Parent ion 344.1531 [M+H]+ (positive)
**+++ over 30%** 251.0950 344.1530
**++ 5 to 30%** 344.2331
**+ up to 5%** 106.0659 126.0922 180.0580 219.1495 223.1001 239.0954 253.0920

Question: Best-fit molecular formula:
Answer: C19H22ClN3O
Question: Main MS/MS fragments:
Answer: 251.0950 C13H16ClN2O+; 223.1001 C12H16ClN2+; 126.0922 C7H12NO+
Question: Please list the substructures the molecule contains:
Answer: lactam, tertiary amine, benzene ring, pyridine, aryl chloride
Question: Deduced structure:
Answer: CN(CCc1ccccn1)C1CCCN(c2ccccc2Cl)C1=O
Question: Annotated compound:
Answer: 1-(2-chlorophenyl)-3-{methyl[2-(pyridin-2-yl)ethyl]amino}piperidin-2-one
Question: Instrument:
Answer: Bruker timsTOF Pro 2
Question: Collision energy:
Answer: 20 eV
Question: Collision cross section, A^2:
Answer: 177.2
